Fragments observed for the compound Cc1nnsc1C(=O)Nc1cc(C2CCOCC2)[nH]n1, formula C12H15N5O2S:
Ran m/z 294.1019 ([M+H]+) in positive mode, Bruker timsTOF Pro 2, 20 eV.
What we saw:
strong (>30%): 266.0964 194.0933
medium (5-30%): 248.0855 236.0858 294.1025 268.0942 208.0544 176.0819 208.1086 238.1020 214.0984 194.0383 232.1075 182.0393
weak (<5%): 220.0901 204.1137 215.1055 205.0797 186.1038 223.0892
Ion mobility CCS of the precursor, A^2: 171.7
